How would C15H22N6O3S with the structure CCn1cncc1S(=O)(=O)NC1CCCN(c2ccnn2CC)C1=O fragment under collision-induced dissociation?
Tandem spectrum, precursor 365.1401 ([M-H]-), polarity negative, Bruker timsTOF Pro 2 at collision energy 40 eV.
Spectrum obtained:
174.034 100 C5H8N3O2S-
159.023 92 C5H7N2O2S-
146.003 49 C3H4N3O2S-
337.145 27 C14H21N6O2S-
95.061 22 C5H7N2-
67.029 14 C3H3N2-
82.040 11 C3H4N3-
365.139 6 C15H21N6O3S-
Collision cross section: 181.7
